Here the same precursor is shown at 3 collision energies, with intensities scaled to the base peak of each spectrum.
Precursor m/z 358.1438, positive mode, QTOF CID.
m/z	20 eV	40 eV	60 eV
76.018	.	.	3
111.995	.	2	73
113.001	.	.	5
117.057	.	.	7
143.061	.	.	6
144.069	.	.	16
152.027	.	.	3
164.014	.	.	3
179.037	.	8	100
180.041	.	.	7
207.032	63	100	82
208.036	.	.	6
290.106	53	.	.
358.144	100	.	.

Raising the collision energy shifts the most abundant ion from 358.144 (C18H21ClN5O+) to 179.037 (C9H8ClN2+).
Ion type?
[M+H]+
MS2 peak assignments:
290.106 C15H17ClN3O+; 207.032 C10H8ClN2O+; 179.037 C9H8ClN2+; 144.069 C9H8N2+
Which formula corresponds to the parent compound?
C18H20ClN5O
Structural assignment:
CCc1nc2ccc(Cl)cn2c1C(=O)N1CCCC(n2ccnc2)C1
